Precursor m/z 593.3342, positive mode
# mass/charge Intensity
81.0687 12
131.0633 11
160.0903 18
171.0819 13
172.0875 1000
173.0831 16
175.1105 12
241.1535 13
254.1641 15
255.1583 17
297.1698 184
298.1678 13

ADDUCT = [2M+H]+
FORMULA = C17H20N4O
SMILES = Cc1nc(-c2cccc(CNC(=O)C3CC3C3CC3)c2)n[nH]1
INSTRUMENT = Bruker timsTOF Pro 2
COLLISION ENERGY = 60 eV
CCS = 249.8
